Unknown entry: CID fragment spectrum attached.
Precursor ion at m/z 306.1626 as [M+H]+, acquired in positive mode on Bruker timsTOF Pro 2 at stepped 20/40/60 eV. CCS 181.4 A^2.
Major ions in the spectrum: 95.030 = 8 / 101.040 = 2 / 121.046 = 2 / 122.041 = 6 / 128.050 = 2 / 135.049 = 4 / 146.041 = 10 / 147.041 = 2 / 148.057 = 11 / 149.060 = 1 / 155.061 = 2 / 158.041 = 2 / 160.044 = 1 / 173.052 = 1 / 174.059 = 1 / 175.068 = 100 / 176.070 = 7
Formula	C16H20FN3O2
Name	4-[({[1-(4-fluorophenyl)-1H-pyrazol-4-yl]methyl}amino)methyl]oxan-4-ol
Smiles	OC1(CNCc2cnn(-c3ccc(F)cc3)c2)CCOCC1
